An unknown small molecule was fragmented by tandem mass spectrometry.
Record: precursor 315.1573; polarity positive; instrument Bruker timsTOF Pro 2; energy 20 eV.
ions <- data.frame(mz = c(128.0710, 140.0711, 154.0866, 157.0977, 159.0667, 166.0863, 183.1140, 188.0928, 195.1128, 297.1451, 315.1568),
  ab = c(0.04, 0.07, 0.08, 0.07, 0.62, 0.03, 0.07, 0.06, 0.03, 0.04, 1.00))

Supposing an [M+H]+ ion, M works out to 315.1573 - 1.0073 = 314.1500 Da.
Elemental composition C15H18N6O2 (+2.9 ppm, RDBE 10), picked from 42 formulas within 10 ppm.
Assign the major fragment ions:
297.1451 C15H17N6O+, loss of water (H2O)
188.0928 C9H10N5+, loss of C6H9NO2
183.1140 C9H15N2O2+, loss of C6H4N4
159.0667 C8H7N4+, loss of C7H12N2O2
157.0977 C7H13N2O2+, loss of C8H6N4
154.0866 C8H12NO2+, loss of C7H7N5
140.0711 C7H10NO2+, loss of C8H9N5
Cleaved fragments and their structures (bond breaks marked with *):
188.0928 *CN(*)C1CN(c2cnc(C#N)cn2)C1
159.0667 *C1CN(c2cnc(C#N)cn2)C1
157.0977 *N1CC(C(=O)N(C)C)CC1=O
140.0711 *CC(CC(*)=O)C(=O)N(C)C
All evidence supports C15H18N6O2 with the connectivity O=C(C1CC(=O)N(C2CN(c3cnc(C#N)cn3)C2)C1)N(C)C.
